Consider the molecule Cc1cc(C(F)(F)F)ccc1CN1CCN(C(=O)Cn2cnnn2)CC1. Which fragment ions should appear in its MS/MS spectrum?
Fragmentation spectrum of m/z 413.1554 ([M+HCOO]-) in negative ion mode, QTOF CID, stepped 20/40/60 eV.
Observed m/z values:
30-100%: 367.1518 [C16H18F3N6O-]
5-30%: 159.0414,162.0758,194.0795,200.0699 [C10H9F3N-],257.1264 [C13H16F3N2-],257.1296,367.1595
0-5%: 217.1109,257.1233,257.1343,284.1415
Ion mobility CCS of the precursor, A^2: 197.3
